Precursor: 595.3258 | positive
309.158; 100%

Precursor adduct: [2M+Na]+. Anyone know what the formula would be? C17H22N2O2. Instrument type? Bruker timsTOF Pro 2. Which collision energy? 40 eV. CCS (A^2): 239.0.
